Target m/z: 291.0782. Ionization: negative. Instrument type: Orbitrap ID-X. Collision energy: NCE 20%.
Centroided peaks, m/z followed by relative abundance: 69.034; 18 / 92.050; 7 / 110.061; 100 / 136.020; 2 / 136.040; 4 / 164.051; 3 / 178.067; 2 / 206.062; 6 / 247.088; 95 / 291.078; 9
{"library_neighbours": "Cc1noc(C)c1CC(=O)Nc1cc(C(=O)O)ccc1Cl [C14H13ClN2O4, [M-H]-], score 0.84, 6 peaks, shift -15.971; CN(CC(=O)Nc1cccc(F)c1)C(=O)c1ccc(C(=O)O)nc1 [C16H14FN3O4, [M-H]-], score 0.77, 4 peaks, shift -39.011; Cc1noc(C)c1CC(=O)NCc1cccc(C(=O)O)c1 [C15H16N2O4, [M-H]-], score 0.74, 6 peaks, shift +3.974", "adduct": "[M-H]-", "formula": "C14H13FN2O4", "rdbe": "9", "groups": "carboxylic acid; amide; benzene ring; aryl fluoride", "smiles": "Cc1noc(C)c1CC(=O)Nc1ccc(F)c(C(=O)O)c1"}
